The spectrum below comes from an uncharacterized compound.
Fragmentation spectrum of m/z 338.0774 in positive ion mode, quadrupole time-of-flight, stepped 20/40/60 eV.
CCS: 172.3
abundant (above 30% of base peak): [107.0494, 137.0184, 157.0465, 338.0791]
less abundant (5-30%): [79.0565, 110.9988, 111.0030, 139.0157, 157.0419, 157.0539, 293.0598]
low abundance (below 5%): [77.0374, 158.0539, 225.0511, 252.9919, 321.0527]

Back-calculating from [M+H]+, 338.0774 - 1.0073 yields a neutral mass of 337.0701 Da.
96 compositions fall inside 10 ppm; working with C15H13F2N3O2S (+1.4 ppm; RDBE 10).
Fragment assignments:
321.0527 C15H11F2N2O2S+, loss of ammonia (H3N)
157.0465 C8H7F2O+, loss of C7H7N3OS
107.0494 C7H7O+, loss of C8H7F2N3OS; hydroxybenzyl
77.0374 C6H5+, loss of C9H9F2N3O2S; phenyl
With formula C15H13F2N3O2S, the structure that explains the spectrum is O=C(Cc1cn2ccsc2n1)NCc1ccc(OC(F)F)cc1.
